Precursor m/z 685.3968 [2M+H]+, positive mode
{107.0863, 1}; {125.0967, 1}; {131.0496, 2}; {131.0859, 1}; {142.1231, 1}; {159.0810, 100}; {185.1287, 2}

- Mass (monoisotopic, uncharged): 342.1943
- Candidate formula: C20H26N2O3
- Annotated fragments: 159.0810 C11H11O+
- Hydrogen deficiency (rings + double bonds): 9
- Proposed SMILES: Cc1c(C(C)NC(=O)NC2CCCC3OCCC23)oc2ccccc12
- Proposed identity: 1-[(1S)-1-(3-methyl-1-benzofuran-2-yl)ethyl]-3-(octahydro-1-benzofuran-4-yl)urea
- MS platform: Bruker timsTOF Pro 2
- Collision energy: 60 eV
- CCS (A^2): 263.1
